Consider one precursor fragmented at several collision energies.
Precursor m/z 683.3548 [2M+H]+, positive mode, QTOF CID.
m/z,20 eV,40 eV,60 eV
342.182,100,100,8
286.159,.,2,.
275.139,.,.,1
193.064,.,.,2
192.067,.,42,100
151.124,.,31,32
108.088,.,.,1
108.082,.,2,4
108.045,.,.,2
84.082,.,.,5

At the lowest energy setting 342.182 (C19H24N3O3+) is the base peak; at the highest, 192.067 (C10H10NO3+) is.
1. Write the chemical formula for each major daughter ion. 342.182 C19H24N3O3+, 192.067 C10H10NO3+, 151.124 C9H15N2+
2. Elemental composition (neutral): C19H23N3O3
3. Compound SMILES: CCC(=O)Nc1ccc(O)c(C(=O)N2CCC(n3cccc3)CC2)c1
